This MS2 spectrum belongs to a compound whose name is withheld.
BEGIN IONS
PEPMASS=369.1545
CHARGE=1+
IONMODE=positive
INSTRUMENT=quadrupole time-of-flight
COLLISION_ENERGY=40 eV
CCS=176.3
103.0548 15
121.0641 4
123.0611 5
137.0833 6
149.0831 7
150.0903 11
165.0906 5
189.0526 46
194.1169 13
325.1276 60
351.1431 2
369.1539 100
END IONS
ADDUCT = [M+H]+
FORMULA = C17H19F3N4O2
SMILES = FC(F)(F)Oc1ccc(CCNc2ccnc(N3CCOCC3)n2)cc1
